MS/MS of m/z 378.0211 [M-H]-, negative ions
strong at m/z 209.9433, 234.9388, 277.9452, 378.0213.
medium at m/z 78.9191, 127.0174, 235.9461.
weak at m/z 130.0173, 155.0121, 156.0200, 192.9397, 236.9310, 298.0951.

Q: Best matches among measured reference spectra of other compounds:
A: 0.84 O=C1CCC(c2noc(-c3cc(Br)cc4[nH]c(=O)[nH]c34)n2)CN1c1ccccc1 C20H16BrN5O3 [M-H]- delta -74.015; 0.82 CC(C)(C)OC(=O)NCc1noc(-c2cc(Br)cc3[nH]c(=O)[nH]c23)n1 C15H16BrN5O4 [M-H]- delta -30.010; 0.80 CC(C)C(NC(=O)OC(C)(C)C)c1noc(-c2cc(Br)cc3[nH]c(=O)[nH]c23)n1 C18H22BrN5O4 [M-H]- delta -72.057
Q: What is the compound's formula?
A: C14H14BrN5O3
Q: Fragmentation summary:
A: 298.0951 C14H12N5O3-, 78.9191 Br-
Q: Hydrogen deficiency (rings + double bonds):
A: 10
Q: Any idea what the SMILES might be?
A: CC(=O)NC(C)(C)c1noc(-c2cc(Br)cc3[nH]c(=O)[nH]c23)n1
Q: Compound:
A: N-{2-[5-(6-bromo-2-oxo-2,3-dihydro-1H-1,3-benzodiazol-4-yl)-1,2,4-oxadiazol-3-yl]propan-2-yl}acetamide
Q: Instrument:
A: Bruker timsTOF Pro 2
Q: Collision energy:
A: stepped 20/40/60 eV
Q: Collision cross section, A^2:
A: 183.8
